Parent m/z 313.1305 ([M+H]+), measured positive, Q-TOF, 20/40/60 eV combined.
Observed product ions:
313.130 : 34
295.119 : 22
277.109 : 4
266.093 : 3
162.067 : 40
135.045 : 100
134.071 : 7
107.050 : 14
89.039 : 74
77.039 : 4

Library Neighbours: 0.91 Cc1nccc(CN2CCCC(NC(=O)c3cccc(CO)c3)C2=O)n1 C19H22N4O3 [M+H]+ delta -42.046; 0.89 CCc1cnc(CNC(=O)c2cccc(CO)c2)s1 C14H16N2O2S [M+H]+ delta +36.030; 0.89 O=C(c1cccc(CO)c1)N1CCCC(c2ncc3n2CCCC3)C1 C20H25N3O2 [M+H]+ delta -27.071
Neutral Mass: 312.1222
Formula: C16H16N4O3
Fragments: 162.067 C8H8N3O+, 135.045 C8H7O2+, 89.039 C7H5+
Diagnostic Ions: 77.039 = phenyl
Smiles: O=C(NCCc1nnc(-c2ccco2)[nH]1)c1cccc(CO)c1
